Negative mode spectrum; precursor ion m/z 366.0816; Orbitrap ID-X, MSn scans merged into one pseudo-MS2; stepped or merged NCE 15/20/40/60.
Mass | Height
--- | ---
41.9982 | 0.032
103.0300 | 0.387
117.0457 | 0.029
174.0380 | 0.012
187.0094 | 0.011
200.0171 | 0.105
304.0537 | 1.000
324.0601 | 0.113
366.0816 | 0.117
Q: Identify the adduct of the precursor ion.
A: [M-H]-
Q: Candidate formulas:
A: C10H18N5O8P (-1.2 ppm), C11H18ClN5O7 (-1.6 ppm), C18H14FN5OS (-3.9 ppm); 61 CHNOPSFCl formulas within 5 ppm
Q: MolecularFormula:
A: C18H14FN5OS
Q: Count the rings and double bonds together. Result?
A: 14
Q: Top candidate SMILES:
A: CC1(c2cc(NC(=O)c3ccc(C#N)cn3)ccc2F)C=CSC(N)=N1
Q: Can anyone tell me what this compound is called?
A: Atabecestat
